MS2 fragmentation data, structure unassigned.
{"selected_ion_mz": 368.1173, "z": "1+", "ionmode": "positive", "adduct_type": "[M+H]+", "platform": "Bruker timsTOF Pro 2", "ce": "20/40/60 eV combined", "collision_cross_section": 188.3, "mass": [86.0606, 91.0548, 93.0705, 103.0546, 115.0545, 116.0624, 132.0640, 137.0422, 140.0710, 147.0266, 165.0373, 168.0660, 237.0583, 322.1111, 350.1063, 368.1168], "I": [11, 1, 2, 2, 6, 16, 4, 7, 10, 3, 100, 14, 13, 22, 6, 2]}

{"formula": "C17H21NO6S", "smiles": "O=C(O)C1COCCN1C(=O)CCS(=O)(=O)c1ccc2c(c1)CCC2"}
